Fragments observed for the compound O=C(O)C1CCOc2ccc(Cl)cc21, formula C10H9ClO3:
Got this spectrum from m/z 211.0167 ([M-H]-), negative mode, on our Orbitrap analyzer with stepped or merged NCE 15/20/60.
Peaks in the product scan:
LARGE (>30%): 167.0264
MEDIUM (5-30%): 145.0291	153.0109	181.0058
SMALL (<5%): 126.9953	165.0109	211.0165
